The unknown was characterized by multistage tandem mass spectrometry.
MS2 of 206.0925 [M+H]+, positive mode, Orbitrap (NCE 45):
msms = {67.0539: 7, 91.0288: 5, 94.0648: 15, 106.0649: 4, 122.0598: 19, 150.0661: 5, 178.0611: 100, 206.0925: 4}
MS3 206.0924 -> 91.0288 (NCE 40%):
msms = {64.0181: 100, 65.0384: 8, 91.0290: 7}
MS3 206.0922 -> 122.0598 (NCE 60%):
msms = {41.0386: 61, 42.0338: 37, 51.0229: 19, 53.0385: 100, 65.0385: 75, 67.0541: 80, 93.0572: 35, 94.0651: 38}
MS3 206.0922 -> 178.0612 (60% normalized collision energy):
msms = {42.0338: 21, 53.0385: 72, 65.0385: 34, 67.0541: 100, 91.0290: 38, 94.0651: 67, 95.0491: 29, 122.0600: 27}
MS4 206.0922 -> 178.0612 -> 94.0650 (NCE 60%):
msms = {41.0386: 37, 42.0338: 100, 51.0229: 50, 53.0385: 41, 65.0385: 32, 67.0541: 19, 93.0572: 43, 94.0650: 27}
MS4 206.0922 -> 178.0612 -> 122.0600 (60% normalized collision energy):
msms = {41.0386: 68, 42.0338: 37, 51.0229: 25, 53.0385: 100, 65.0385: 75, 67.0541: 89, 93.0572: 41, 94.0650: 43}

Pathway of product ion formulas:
C10H12N3O2+ -(C2H4)-> C8H8N3O2+ -(CN2O)-> C7H8NO+
{"formula": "C10H11N3O2", "smiles": "c12cnn(CC)c1nc(C)cc2C(=O)O"}
